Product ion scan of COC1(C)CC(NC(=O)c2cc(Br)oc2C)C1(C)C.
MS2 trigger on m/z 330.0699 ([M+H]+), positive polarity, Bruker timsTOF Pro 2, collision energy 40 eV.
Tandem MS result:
productMz 67.055 int 6 ion C5H7+ / productMz 77.040 int 2 / productMz 93.071 int 9 ion C7H9+ / productMz 95.087 int 100 ion C7H11+ / productMz 127.113 int 3 ion C8H15O+ / productMz 186.940 int 33 ion C6H4BrO2+ / productMz 203.964 int 2 ion C6H7BrNO2+
